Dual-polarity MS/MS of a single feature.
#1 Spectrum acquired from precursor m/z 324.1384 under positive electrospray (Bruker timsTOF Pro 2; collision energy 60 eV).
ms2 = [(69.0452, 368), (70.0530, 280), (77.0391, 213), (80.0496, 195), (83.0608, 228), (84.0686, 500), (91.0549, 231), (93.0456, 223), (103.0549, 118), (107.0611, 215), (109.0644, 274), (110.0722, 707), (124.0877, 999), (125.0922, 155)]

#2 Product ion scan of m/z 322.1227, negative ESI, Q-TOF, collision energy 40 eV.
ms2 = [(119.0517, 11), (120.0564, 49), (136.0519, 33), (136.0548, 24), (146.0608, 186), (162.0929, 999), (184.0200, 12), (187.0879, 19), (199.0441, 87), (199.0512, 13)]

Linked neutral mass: 323.1311 from 324.1384 as [M+H]+; 323.1300 from 322.1227 as [M-H]-
{"formula": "C15H21N3O3S", "fragments": "from the [M-H]- precursor, 199.0441 C9H11O3S-", "smiles": "CCc1nn(C)cc1NS(=O)(=O)c1cc(C)c(OC)cc1C"}
